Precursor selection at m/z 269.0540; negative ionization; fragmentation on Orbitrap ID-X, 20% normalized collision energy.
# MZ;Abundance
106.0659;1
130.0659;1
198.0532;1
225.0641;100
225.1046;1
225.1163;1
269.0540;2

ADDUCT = [M-H]-
NEUTRAL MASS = 270.0616
FORMULA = C12H9F3N2O2
FRAGMENTS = 225.0641 C11H8F3N2-
GROUPS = carboxylic acid; benzene ring; pyrazole; trifluoromethyl
SMILES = c1(C(=O)O)cnn(-c2cccc(C)c2)c1C(F)(F)F
